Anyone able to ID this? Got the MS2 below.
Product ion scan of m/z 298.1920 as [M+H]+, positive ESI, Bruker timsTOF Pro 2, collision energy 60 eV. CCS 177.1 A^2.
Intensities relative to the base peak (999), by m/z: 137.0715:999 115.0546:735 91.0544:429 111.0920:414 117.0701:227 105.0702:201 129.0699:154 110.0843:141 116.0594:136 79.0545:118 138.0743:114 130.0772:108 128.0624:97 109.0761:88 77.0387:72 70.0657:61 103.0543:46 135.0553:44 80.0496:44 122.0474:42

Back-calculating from [M+H]+, 298.1920 - 1.0073 yields a neutral mass of 297.1847 Da.
10 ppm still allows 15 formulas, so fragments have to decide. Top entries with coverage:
C15H24FN3O2 -1.8 ppm, 73%
C18H23N3O +2.1 ppm, 94%
C11H20FN9 +7.2 ppm, 69%
C15H27N3OS -9.3 ppm, 71%
The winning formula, C18H23N3O, shows a +2.1 ppm deviation and RDBE 9.
Explained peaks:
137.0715 C7H9N2O+, loss of C11H15N
129.0699 C10H9+, loss of C8H15N3O
117.0701 C9H9+, loss of C9H15N3O
115.0546 C9H7+, loss of C9H17N3O
111.0920 C6H11N2+, loss of C12H13NO
105.0702 C8H9+, loss of C10H15N3O
91.0544 C7H7+, loss of C11H17N3O
Cleavage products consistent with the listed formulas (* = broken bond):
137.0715 *C(=O)c1c(C)nn(C)c1C
129.0699 *C1(c2ccccc2C)CC1
117.0701 *c1ccccc1C1(*)CC1
115.0546 *c1ccccc1C1(*)CC1
Match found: C18H23N3O / Cc1ccccc1C1(CNC(=O)c2c(C)nn(C)c2C)CC1
